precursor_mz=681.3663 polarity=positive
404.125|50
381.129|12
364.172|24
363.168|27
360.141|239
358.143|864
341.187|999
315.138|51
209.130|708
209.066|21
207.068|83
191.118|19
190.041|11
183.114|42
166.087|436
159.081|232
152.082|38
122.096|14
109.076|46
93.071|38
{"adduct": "[2M+H]+", "formula": "C20H24N2O3", "smiles": "C12CC3CC1CN(C(=O)NC(C)c1oc4ccccc4c1C)C2C3O", "instrument": "Bruker timsTOF Pro 2", "collision_energy": "stepped 20/40/60 eV", "ccs": "246.1"}
